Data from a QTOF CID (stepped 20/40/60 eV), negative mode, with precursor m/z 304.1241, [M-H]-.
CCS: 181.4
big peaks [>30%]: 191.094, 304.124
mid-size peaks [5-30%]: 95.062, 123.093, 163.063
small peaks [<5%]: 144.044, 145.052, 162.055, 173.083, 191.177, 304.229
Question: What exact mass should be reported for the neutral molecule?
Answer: 305.1310
Question: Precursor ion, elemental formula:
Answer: C14H18N5OS-
Question: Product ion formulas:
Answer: 123.093 C7H11N2-; 95.062 C5H7N2-
Question: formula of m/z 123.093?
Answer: C7H11N2-
Question: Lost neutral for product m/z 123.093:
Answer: C7H7N3OS
Question: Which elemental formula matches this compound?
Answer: C14H19N5OS
Question: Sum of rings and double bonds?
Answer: 8
Question: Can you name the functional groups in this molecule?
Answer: amide, pyrazole
Question: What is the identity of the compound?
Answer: 1-ethyl-3,5-dimethyl-N-[3-(1-methylcyclopropyl)-1,2,4-thiadiazol-5-yl]-1H-pyrazole-4-carboxamide
Question: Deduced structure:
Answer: CCn1nc(C)c(C(=O)Nc2nc(C3(C)CC3)ns2)c1C
